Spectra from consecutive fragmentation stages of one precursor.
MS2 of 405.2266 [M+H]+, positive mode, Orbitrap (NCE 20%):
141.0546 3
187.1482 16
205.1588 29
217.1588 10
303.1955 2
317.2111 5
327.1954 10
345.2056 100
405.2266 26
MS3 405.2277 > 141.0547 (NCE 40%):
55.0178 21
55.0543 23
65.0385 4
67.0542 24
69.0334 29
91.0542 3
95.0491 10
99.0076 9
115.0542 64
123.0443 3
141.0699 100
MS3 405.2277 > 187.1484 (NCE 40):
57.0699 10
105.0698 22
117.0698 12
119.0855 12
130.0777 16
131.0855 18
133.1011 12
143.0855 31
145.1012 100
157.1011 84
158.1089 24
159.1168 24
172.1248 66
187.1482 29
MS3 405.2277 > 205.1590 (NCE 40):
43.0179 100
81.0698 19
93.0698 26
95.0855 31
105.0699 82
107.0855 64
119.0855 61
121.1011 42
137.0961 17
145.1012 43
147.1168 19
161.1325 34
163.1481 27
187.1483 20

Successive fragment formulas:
C23H33O6+ -(C16H24O3)-> C7H9O3+
C23H33O6+ -(C9H14O6)-> C14H19+
C23H33O6+ -(C9H12O5)-> C14H21O+
Predicted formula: C23H32O6. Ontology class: Organoheterocyclic compounds > Naphthopyrans. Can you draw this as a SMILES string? CC(=O)OC1CC(=O)C2(C)C3CC4=C(OC(C)CC4=O)OC3(C)CCC2C1(C)C.
